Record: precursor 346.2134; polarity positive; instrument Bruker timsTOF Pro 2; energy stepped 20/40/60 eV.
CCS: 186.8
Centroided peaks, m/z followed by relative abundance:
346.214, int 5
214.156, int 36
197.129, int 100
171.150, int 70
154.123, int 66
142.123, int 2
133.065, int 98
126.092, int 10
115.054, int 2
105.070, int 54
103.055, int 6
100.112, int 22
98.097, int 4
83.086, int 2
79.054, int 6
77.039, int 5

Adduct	[M+H]+
Formula	C19H27N3O3
Groups	amide; urea; benzene ring
Smiles	O=C(NCCC(=O)N1CCCCCC1)NC1CCOc2ccccc21
